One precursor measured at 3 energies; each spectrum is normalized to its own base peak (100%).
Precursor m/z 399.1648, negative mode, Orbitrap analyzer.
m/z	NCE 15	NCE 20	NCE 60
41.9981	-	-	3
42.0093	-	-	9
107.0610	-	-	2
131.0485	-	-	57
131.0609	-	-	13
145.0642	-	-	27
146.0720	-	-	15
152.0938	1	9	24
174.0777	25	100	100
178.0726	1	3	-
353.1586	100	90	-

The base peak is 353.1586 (C15H17N10O-) when the collision energy is low and 174.0777 (C8H8N5-) when it is high.
Note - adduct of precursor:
[M+HCOO]-
Give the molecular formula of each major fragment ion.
353.1586 C15H17N10O-, 174.0777 C8H8N5-, 152.0938 C6H10N5-, 131.0609 C8H7N2-
State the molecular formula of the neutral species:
C15H18N10O
Enter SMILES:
Cc1nnnn1-c1cccc(NC(=O)NC2CCc3nnnn3CC2)c1
